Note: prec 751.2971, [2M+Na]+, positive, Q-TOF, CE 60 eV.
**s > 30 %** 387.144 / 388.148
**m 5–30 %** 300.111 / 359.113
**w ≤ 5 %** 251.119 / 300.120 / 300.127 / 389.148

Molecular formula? C20H20N4O3
Please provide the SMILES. COCc1nnc(C23CCC2CCN3C(=O)c2ccc3ccccc3n2)o1
